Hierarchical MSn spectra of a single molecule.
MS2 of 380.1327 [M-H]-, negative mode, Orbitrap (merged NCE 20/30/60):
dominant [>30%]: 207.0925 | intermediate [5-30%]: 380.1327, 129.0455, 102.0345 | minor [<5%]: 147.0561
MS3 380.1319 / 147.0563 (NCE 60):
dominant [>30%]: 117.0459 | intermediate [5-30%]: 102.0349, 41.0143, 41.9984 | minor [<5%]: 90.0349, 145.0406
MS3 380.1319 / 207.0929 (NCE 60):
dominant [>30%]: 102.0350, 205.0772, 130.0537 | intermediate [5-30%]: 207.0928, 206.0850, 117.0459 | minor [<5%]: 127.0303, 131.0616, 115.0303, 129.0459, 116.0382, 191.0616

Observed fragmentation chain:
C20H16F2N5O-, minus C6H5F2N3O gives C14H11N2-
1. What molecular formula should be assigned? C20H17F2N5O
2. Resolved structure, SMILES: Cn1ncc(NC(=O)C(c2ccccc2)n2cnc3ccccc32)c1C(F)F
